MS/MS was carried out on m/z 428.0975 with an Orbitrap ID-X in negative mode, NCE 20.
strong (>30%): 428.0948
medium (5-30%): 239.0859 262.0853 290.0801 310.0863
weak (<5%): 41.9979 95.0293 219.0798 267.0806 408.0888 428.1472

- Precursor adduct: [M-H]-
- Suggest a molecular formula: C22H20FNO5S
- Substructures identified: lactam; sulfone; ketone; benzene ring; aryl fluoride
- Give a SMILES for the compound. Cc1ccc(C(O)=C2C(=O)C(=O)N(C3CCS(=O)(=O)C3)C2c2ccccc2F)cc1
